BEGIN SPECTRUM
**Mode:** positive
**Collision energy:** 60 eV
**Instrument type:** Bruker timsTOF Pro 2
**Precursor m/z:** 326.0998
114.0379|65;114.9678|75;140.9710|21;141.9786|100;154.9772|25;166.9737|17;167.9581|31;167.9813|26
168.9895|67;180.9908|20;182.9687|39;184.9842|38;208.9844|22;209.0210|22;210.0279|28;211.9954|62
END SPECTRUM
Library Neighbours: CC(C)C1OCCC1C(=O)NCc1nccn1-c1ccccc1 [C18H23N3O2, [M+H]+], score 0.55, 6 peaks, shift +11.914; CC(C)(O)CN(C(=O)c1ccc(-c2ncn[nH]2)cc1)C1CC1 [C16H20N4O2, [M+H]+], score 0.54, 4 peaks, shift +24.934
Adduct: [M+H]+
Neutral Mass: 325.0919
Candidate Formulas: C14H19N3O2S2 (+2.0 ppm), C7H19F3N5O2PS (-7.4 ppm), C10H17ClFN5O4 (-8.6 ppm), C11H21Cl2N5S (+9.4 ppm); 61 CHNOPSFCl formulas within 10 ppm
Formula: C14H19N3O2S2
Groups: amide, alcohol, pyrrolidine, thiophene, thiazole
Smiles: C(=O)(NC(CC)CO)c1cc2sc(N3CCCC3)nc2s1
